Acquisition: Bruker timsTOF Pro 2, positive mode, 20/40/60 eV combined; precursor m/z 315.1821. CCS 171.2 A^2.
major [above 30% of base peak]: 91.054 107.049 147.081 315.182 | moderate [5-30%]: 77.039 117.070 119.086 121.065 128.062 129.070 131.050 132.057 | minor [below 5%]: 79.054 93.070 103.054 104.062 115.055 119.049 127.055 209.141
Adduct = [M+H]+
Neutral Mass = 314.1743
Diagnostic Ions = 91.054 = benzyl/tropylium; 77.039 = phenyl
Formula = C17H22N4O2
Smiles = COC1CN(Cc2ccccc2OC2CC2)CC1c1c[nH]nn1
